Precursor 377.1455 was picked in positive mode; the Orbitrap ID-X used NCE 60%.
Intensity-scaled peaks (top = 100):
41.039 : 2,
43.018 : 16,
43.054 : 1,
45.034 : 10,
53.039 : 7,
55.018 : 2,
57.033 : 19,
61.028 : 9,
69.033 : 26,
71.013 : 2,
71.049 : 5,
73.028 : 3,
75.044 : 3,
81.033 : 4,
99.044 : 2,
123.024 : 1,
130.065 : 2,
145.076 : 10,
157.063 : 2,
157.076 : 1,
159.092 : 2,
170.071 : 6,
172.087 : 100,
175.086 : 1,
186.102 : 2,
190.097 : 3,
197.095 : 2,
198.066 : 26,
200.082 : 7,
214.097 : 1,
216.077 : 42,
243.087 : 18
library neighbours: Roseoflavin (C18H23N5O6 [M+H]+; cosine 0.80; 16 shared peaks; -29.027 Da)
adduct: [M+H]+
neutral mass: 376.1383
candidate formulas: C17H20N4O6 (-0.2 ppm), C16H26FN2O3PS (-0.9 ppm), C16H15F3N8 (+2.8 ppm); 53 CHNOPSFCl formulas within 5 ppm
formula: C17H20N4O6
fragments: 243.087 C12H11N4O2+; 81.033 C5H5O+; 71.049 C4H7O+; 69.033 C4H5O+; 61.028 C2H5O2+; 57.033 C3H5O+; 45.034 C2H5O+; 43.018 C2H3O+
rdbe: 10
np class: Alkaloids > Pseudoalkaloids > pteridine alkaloids
smiles: Cc1cc2nc3c(=O)[nH]c(=O)nc-3n(CC(O)C(O)C(O)CO)c2cc1C
name: riboflavin
